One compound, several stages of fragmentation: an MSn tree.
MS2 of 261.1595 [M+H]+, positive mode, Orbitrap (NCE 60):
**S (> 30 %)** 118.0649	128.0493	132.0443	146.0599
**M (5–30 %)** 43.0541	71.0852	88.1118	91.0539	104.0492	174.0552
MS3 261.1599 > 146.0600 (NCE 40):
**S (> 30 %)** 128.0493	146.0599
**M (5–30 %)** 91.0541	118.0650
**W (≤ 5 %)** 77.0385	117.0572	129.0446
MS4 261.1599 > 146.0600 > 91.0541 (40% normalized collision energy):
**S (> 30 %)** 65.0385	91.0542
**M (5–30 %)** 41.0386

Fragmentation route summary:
C15H21N2O2+ -(C6H13NO)-> C9H8NO+ -(C2HNO)-> C7H7+
1. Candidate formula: C15H20N2O2
2. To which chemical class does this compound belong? Organoheterocyclic compounds > Indoles and derivatives > Indolyl carboxylic acids and derivatives
3. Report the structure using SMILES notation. CC(C)CCNC(C(=O)O)c1c[nH]c2ccccc12
